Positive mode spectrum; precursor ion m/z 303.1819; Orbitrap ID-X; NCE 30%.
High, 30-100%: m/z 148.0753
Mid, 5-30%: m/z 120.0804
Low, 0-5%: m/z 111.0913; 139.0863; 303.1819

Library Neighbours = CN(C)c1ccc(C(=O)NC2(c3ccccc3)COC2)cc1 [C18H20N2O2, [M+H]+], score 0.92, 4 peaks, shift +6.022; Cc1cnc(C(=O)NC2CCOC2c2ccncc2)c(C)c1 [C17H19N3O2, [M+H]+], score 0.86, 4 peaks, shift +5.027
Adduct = [M+H]+
Neutral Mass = 302.1743
Formula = C16H22N4O2
Precursor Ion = C16H23N4O2+
Fragments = 148.0753 C9H10NO+, 139.0863 C7H11N2O+, 120.0804 C8H10N+
Rdbe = 8
Smiles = CN(C)c1cccc(C(=O)N2CC(N3CCNC(=O)C3)C2)c1
